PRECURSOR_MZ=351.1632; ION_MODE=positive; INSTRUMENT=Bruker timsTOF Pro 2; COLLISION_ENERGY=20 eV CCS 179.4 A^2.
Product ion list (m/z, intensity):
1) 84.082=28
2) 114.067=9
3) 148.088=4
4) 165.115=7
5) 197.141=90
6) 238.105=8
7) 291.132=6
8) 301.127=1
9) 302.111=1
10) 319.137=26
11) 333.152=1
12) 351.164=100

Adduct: [M+H]+
Formula: C17H20F2N4O2
Smiles: COCc1n[nH]c(C2CCCCN2C(=O)Cc2ccc(F)cc2F)n1
Name: 2-(2,4-difluorophenyl)-1-{2-[3-(methoxymethyl)-1H-1,2,4-triazol-5-yl]piperidin-1-yl}ethan-1-one
